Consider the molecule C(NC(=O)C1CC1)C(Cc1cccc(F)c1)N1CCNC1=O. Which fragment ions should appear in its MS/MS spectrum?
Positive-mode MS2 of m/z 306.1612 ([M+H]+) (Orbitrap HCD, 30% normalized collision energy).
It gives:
69.0331:279[C4H5O+] 87.0548:112[C3H7N2O+] 98.0596:44[C5H8NO+] 99.0549:36[C4H7N2O+] 112.0751:30[C6H10NO+] 135.0600:92[C9H8F+] 220.1232:162[C12H15FN3+] 221.1082:999[C12H14FN2O+] 238.1349:398[C12H17FN3O+] 289.1352:24 306.1608:61[C16H21FN3O2+]
